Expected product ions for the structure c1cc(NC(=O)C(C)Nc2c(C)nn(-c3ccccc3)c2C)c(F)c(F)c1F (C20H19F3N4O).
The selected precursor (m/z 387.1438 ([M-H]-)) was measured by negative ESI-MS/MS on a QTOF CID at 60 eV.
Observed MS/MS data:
# over 30%
106.011, 146.022 [C6H3F3N-], 154.011 [C7H2F2NO-]
# 5 to 30%
86.004, 126.017, 129.015, 134.005 [C7HFNO-], 143.019, 144.026, 180.027 [C9H4F2NO-], 182.043 [C9H6F2NO-]
# up to 5%
76.020 [C5H2N-], 160.019
Collision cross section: 194.4
